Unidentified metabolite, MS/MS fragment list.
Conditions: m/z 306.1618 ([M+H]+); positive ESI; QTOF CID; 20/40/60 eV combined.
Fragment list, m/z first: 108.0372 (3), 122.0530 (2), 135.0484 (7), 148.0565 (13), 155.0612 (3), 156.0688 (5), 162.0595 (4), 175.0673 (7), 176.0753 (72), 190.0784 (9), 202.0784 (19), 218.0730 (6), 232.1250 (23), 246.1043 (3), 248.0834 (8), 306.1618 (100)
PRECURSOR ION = C16H21FN3O2+
NEUTRAL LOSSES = C3H6O2 (C3H6O2 (methyl acetate or propionic acid)) to 232.1250
FORMULA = C16H20FN3O2
RDBE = 8
SMILES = CCOC(CC)C(=O)NCc1ccc(-n2ccnc2)c(F)c1
